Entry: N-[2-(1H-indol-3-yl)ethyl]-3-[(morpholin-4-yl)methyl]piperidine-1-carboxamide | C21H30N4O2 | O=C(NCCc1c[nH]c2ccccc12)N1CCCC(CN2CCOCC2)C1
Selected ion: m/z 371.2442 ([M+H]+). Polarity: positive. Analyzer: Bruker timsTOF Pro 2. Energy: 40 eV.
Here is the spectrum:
strong (>30%): 100.0763 211.1445 98.0971 144.0813
medium (5-30%): 185.1651 124.0762 187.0870 371.2449
weak (<5%): 284.1761 96.0814 126.0919 141.1024
CCS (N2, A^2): 180.8
